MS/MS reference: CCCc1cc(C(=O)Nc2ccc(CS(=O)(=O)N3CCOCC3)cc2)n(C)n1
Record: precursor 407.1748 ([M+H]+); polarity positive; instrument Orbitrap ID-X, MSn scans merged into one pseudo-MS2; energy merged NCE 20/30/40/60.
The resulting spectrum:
53.0260 31
54.0338 37
55.0542 47
68.0494 22
81.0447 63
82.0651 49
94.0525 75
96.0683 129
106.0652 273
107.0491 39
108.0682 26
122.0474 37
123.0553 33
123.0917 30
151.0866 999
256.1443 936
257.1522 50
407.1757 26
